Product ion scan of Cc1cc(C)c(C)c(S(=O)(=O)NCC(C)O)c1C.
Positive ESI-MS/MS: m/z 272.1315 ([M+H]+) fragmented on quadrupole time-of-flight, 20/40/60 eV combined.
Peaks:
| ProductMz | abundance | annotation |
| :-: | :-: | :-: |
| 77.0388 | 8 | C6H5+ |
| 79.0542 | 7 |  |
| 91.0543 | 20 |  |
| 93.0696 | 3 |  |
| 103.0544 | 6 |  |
| 105.0702 | 27 |  |
| 115.0544 | 9 | C9H7+ |
| 117.0702 | 14 | C9H9+ |
| 118.0773 | 9 | C9H10+ |
| 131.0857 | 4 | C10H11+ |
| 133.1017 | 100 | C10H13+ |
| 135.1149 | 3 |  |
| 272.1319 | 12 | C13H22NO3S+ |
CCS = 166.2
